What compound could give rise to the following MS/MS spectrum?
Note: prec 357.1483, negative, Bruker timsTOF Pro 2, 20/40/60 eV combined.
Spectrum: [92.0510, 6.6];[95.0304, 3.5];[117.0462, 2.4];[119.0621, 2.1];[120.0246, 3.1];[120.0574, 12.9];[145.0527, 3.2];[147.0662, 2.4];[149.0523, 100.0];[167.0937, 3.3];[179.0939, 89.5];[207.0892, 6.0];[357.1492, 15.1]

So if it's [M-H]-, the molecule itself is 357.1483 + 1.0073 = 358.1556 Da.
Of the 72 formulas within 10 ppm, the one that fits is C17H19FN6O2 (+0.6 ppm, RDBE 11).
Taking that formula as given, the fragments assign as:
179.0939 C8H11N4O-, loss of C9H7FN2O
167.0937 C7H11N4O-, loss of C10H7FN2O
149.0523 C8H6FN2-, loss of C9H12N4O2
95.0304 C6H4F-, loss of C11H14N6O2
92.0510 C6H6N-, loss of C11H12FN5O2
Each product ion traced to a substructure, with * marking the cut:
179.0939 *CN1CC(OC)C(c2c[nH]nn2)C1
167.0937 *N1CC(OC)C(c2c[nH]nn2)C1
95.0304 *c1cccc(F)c1
Everything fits COC1CN(Cc2nc(Cc3cccc(F)c3)no2)CC1c1c[nH]nn1, a C17H19FN6O2 molecule.
